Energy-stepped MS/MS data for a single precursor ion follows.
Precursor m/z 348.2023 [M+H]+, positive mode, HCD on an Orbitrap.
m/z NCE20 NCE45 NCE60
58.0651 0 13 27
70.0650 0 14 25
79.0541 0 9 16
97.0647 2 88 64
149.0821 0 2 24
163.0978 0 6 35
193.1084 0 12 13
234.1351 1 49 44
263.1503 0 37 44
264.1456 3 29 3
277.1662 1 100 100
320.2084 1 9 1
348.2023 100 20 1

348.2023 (C17H26N5O3+) dominates at low energy and 277.1662 (C14H21N4O2+) at high energy.
{"fragments": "277.1662 C14H21N4O2+, 264.1456 C12H18N5O2+, 263.1503 C13H19N4O2+, 234.1351 C11H16N5O+, 193.1084 C9H13N4O+, 163.0978 C8H11N4+, 149.0821 C7H9N4+, 97.0647 C6H9O+", "formula": "C17H25N5O3", "smiles": "CN1CCN(c2cc(N3CCOC4(CCCOC4)C3)ncn2)CC1=O", "name": "4-(6-{1,8-dioxa-4-azaspiro[5.5]undecan-4-yl}pyrimidin-4-yl)-1-methylpiperazin-2-one"}
